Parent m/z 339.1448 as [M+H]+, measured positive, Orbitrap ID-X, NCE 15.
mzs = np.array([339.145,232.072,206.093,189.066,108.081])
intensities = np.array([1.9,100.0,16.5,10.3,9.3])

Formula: C18H18N4O3
Fragments: 232.072 C11H10N3O3+; 206.093 C10H12N3O2+; 189.066 C10H9N2O2+; 108.081 C7H10N+
Smiles: Cc1cccc(NC(=O)NCCn2nc(-c3ccco3)ccc2=O)c1
